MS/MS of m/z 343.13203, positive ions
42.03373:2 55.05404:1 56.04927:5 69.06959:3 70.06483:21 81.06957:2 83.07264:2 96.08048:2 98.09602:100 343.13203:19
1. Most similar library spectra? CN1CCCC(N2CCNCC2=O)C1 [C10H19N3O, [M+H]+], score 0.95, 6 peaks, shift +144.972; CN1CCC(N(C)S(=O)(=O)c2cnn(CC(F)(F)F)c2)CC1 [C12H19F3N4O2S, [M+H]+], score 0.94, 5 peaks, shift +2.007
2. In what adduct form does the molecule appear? [M+H]+
3. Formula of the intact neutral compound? C15H22N2O5S
4. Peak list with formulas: 98.09602 C6H12N+, 70.06483 C4H8N+, 69.06959 C5H9+, 56.04927 C3H6N+
5. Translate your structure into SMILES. COC(=O)c1ccc(S(=O)(=O)NC2CCCNC2C)cc1OC
6. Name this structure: methyl 2-methoxy-4-[(2-methylpiperidin-3-yl)sulfamoyl]benzoate
7. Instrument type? Orbitrap ID-X
8. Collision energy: NCE 20/30/60 merged
